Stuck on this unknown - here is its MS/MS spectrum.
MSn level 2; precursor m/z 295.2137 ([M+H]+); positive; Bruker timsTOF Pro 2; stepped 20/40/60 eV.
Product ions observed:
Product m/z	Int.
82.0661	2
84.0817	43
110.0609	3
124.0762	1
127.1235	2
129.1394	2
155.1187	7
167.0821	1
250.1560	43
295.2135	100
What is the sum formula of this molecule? C15H26N4O2. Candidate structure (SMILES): Cc1noc(C)c1CCNC(=O)N1CCCC(N(C)C)C1.
